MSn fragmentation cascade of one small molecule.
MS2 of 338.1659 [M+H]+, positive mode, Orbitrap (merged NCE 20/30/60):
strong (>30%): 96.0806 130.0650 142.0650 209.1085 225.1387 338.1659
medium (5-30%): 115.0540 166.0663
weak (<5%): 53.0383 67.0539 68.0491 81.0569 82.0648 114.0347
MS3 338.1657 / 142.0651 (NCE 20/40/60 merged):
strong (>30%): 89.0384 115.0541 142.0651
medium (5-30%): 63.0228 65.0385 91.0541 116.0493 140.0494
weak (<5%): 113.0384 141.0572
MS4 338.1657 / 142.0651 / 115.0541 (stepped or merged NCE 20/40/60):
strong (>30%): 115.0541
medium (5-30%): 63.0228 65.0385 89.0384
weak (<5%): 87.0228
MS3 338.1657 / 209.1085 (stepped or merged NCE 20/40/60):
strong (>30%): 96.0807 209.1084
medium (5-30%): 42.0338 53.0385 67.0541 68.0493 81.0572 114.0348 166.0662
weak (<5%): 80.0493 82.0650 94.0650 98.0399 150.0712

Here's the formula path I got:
C20H21FN3O+, minus C10H13FN2O gives C10H8N+, minus CHN gives C9H7+
C20H21FN3O+, minus C9H7N gives C11H14FN2O+
Based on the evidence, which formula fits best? C20H20FN3O. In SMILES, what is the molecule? Fc1ccc(OCC2CCN(Cc3ccnc4ccccc34)C2)nc1.
